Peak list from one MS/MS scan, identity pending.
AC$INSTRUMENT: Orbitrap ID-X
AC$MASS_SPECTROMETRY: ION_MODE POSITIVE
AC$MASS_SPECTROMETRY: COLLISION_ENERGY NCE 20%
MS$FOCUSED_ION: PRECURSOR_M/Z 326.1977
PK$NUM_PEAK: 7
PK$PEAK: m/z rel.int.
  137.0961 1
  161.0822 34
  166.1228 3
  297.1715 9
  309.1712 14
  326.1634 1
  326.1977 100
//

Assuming [M+H]+, what neutral mass results? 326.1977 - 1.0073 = 325.1904 Da.
Exam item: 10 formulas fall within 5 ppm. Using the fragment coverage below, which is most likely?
C10H25ClFN9 -0.4 ppm, 38%
C18H23N5O +0.5 ppm, 100%
C14H28FNO6 +1.1 ppm, 38%
C18H31NS2 +1.9 ppm, 38%
C15H24FN5O2 -3.0 ppm, 100%
Candidate C18H23N5O preferred (+0.5 ppm, RDBE 10); candidates such as C15H24FN5O2 achieve the same coverage only with more heteroatom kinds.
Diagnostic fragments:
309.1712 C18H21N4O+, loss of ammonia (H3N)
297.1715 C17H21N4O+, loss of CH3N
166.1228 C10H16NO+, loss of C8H8N4
161.0822 C8H9N4+, loss of C10H15NO
Substructure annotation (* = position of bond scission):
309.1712 *CC(CC(=O)Nc1cncc(-c2ccn[nH]2)c1)C1CCCCC1*
297.1715 *C1CCCCC1C(*)CC(=O)Nc1cncc(-c2ccn[nH]2)c1
166.1228 *C(=O)CC1CNC2CCCCC12
161.0822 *Nc1cncc(-c2ccn[nH]2)c1
The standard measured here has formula C18H23N5O and structure O=C(CC1CNC2CCCCC12)Nc1cncc(-c2ccn[nH]2)c1.
